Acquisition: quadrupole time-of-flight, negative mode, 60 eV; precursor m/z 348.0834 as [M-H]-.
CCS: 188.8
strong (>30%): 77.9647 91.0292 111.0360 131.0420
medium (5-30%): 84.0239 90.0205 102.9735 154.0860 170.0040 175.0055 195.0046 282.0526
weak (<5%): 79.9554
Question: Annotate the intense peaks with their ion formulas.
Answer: 195.0046 C5H5F2N2O2S-, 131.0420 C5H5F2N2-, 111.0360 C5H4FN2-, 91.0292 C5H3N2-, 77.9647 NO2S-
Question: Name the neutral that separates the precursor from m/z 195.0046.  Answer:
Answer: C8H11NO2
Question: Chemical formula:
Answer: C13H17F2N3O4S
Question: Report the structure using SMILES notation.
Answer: O=C(O)C1CC12CCN(S(=O)(=O)c1cnn(CC(F)F)c1)CC2
Question: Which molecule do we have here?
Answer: 6-{[1-(2,2-difluoroethyl)-1H-pyrazol-4-yl]sulfonyl}-6-azaspiro[2.5]octane-1-carboxylic acid
